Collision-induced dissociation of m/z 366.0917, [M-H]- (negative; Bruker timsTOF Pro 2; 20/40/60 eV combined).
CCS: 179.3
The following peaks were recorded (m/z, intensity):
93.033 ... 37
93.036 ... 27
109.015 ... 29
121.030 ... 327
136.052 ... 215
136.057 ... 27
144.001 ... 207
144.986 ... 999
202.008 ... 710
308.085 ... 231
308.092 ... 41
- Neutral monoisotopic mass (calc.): 367.0987
- Which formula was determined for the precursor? C18H18ClFNO4-
- Fragment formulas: 308.085 C16H16ClFNO2-; 202.008 C8H6ClFNO2-; 144.986 C6H3ClFO-; 93.033 C6H5O-
- Give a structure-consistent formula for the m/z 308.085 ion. C16H16ClFNO2-
- From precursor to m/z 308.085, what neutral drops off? C2H2O2
- Candidate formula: C18H19ClFNO4
- Degrees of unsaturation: 9
- Predicted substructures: amide, methoxy, benzene ring, aryl fluoride, aryl chloride
- Translate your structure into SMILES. COc1ccc(CCNC(=O)COc2ccc(F)c(Cl)c2)cc1OC
- Known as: 2-(3-chloro-4-fluorophenoxy)-N-[2-(3,4-dimethoxyphenyl)ethyl]acetamide
